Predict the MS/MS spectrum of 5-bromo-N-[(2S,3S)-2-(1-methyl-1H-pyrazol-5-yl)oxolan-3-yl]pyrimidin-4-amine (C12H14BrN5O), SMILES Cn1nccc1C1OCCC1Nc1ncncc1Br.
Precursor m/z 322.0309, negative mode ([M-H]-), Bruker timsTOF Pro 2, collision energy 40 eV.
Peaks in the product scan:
78.9192 (100, Br-), 81.0460 (11, C4H5N2-), 92.0256 (32, C4H2N3-), 171.9516 (39, C4H3BrN3-), 322.0323 (8, C12H13BrN5O-)
CCS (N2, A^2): 162.0
